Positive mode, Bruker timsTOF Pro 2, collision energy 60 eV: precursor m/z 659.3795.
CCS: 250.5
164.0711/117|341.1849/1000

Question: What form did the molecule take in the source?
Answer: [2M+Na]+
Question: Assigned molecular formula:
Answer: C18H26N2O3
Question: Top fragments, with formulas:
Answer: 164.0711 C9H10NO2+
Question: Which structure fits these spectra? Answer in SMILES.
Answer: C1CC(=O)N(CC(O)CN2CCc3cccc(OC)c3CC2)C1
